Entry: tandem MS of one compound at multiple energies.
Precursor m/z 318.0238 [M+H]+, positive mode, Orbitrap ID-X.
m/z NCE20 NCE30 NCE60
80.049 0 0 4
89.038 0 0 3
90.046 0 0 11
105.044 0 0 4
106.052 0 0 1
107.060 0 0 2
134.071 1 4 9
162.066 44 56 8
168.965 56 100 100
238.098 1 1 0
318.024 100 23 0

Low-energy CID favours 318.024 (C14H13BrN3O+), whereas high-energy CID favours 168.965 (C7H6Br+).
Annotate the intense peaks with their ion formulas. 168.965 C7H6Br+, 162.066 C8H8N3O+, 90.046 C7H6+. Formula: C14H12BrN3O. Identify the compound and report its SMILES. c1(CNc2cc(-c3ccco3)[nH]n2)ccc(Br)cc1.
